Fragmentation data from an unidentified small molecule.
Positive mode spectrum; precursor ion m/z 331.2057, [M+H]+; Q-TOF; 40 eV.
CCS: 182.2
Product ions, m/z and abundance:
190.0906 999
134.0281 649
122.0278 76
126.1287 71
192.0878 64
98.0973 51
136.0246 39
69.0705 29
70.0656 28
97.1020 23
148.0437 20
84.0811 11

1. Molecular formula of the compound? C16H30N2O3S
2. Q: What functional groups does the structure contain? amide, sulfonamide
3. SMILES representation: CCCCC(C(=O)NC1CCCC(C)C1)N1CCCS1(=O)=O
4. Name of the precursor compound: 2-(1,1-dioxo-1lambda6,2-thiazolidin-2-yl)-N-(3-methylcyclohexyl)hexanamide
